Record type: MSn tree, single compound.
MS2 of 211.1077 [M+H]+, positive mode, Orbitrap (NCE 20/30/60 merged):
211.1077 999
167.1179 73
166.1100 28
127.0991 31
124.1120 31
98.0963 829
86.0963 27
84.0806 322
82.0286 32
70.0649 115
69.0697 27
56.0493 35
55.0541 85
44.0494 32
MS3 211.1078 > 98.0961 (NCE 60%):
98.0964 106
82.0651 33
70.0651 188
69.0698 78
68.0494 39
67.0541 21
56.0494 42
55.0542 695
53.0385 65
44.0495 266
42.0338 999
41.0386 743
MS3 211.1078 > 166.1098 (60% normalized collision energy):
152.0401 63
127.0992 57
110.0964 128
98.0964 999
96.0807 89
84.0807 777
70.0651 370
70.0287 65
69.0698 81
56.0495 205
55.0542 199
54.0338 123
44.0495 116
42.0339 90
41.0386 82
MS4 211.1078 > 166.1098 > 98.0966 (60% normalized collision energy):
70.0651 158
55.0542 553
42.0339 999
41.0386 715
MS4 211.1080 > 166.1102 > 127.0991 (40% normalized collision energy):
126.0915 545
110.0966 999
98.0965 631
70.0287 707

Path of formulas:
C10H15N2O3+ -(C4H3NO3)-> C6H12N+
C10H15N2O3+ -(CHO2)-> C9H14N2O+ -(C3H2NO)-> C6H12N+
C10H15N2O3+ -(CHO2)-> C9H14N2O+ -(C2HN)-> C7H13NO+
- Molecular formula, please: C10H14N2O3
- Compound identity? 5-(Piperidin-1-ylmethyl)isoxazole-3-carboxylic acid
- Assigned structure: c1c(C(=O)O)noc1CN1CCCCC1
